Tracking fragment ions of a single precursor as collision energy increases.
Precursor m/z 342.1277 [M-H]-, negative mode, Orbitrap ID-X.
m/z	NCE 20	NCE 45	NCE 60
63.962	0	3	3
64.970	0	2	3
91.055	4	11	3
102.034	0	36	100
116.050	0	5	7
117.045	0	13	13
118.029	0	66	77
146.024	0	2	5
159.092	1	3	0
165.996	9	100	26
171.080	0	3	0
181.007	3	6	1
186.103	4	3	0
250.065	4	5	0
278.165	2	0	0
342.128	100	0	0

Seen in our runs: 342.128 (C18H20N3O2S-) tops the low-energy scan, 102.034 (C7H4N-) tops the high-energy scan.
- Fragment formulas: 165.996 C7H4NO2S-; 102.034 C7H4N-; 91.055 C7H7-
- Elemental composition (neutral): C18H21N3O2S
- Structural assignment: CN(C)CC(Cc1ccccc1)NS(=O)(=O)c1ccc(C#N)cc1
